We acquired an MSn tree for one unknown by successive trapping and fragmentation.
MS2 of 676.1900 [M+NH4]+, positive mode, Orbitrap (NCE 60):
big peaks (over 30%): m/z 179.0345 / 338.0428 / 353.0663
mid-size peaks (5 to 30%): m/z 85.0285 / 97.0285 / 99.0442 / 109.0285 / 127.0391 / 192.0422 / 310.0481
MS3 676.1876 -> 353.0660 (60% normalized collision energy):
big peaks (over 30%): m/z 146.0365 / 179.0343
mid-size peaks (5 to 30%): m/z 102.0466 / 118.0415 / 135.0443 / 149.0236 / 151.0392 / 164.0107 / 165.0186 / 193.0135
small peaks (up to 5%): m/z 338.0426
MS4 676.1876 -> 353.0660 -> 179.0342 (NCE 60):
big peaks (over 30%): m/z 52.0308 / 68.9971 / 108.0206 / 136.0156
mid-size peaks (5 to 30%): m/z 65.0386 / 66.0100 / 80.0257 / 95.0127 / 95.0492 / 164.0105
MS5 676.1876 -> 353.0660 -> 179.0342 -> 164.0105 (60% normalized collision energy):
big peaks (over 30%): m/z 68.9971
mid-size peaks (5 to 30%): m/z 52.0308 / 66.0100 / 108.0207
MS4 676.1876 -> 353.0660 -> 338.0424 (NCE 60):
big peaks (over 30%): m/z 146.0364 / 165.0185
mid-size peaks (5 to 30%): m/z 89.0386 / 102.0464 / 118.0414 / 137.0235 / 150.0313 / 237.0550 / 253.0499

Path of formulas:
C31H34NO16+ -(C12H21NO9)-> C19H13O7+ -(C10H6O3)-> C9H7O4+ -(CH3)-> C8H4O4+
C31H34NO16+ -(C12H21NO9)-> C19H13O7+ -(CH3)-> C18H10O7+
1. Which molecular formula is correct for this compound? C31H30O16
2. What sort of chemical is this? Coumarin glycosides
3. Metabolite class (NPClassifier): Shikimates and Phenylpropanoids; Coumarins; Simple coumarins
4. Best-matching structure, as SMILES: COc1cc2cc(Oc3ccc4ccc(=O)oc4c3)c(=O)oc2cc1OC1OC(COC(=O)CC(C)(O)CC(=O)O)C(O)C(O)C1O
5. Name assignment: HY-N8128
